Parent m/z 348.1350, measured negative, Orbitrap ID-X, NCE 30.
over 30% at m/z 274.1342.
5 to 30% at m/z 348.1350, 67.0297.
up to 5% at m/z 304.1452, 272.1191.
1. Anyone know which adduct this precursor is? [M-H]-
2. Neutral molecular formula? C20H19N3O3
3. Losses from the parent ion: CO2 (carbon dioxide) to 304.1452
4. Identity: rac-(2R,3R)-2-(5-{3-[(1H-pyrazol-1-yl)methyl]phenyl}pyridin-3-yl)oxolane-3-carboxylic acid
5. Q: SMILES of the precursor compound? O=C(O)C1CCOC1c1cncc(-c2cccc(Cn3cccn3)c2)c1
